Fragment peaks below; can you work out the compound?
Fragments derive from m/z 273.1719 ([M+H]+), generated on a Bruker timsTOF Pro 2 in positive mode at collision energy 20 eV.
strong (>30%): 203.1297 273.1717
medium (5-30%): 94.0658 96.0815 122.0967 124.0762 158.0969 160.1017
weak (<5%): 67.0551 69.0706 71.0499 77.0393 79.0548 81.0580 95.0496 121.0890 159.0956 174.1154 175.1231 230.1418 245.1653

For [M+H]+ the neutral molecule weighs 273.1719 - 1.0073 = 272.1646.
Formula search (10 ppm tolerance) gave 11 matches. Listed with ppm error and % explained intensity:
C13H25N2O2P -2.7 ppm, 50%
C15H20N4O +3.4 ppm, 65%
C8H17FN10 +9.0 ppm, 50%
Most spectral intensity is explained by C15H20N4O; it sits at +3.4 ppm with RDBE 8.
Peak-by-peak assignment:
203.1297 C11H15N4+, loss of C4H6O
122.0967 C8H12N+, loss of C7H9N3O
121.0890 C8H11N+, loss of C7H10N3O
71.0499 C4H7O+, loss of C11H14N4
Substructures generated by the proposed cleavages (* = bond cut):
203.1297 *n1cc(CNc2c(C)cccc2C)nn1
122.0967 *Nc1c(C)cccc1C
121.0890 *Nc1c(C)cccc1C
71.0499 *C1CCOC1
We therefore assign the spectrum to Cc1cccc(C)c1NCc1cn(C2CCOC2)nn1, a compound of formula C15H20N4O.
